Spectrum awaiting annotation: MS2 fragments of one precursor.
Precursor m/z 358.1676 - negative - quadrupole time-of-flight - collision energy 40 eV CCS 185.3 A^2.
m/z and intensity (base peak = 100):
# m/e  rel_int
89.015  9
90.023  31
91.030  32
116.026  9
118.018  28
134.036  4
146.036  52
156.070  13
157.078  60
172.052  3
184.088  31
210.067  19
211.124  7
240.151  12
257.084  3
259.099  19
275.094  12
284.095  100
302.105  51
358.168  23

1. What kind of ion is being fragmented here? [M-H]-
2. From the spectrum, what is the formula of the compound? C21H21N5O
3. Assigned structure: CC1(C)CN(C(=O)c2ccc(C#N)[nH]2)C1c1nccn1Cc1ccccc1
